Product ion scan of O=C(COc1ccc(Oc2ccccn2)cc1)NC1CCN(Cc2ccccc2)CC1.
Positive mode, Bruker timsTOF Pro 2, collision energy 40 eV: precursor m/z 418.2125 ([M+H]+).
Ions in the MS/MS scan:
mz & INTENSITY [%] \\
82.065 & 15 \\
84.081 & 5 \\
91.055 & 100 \\
106.065 & 2 \\
132.081 & 2 \\
172.112 & 3 \\
174.128 & 44 \\
200.071 & 4 \\
228.066 & 2 \\
290.118 & 3 \\
335.139 & 7 \\
418.213 & 9 \\
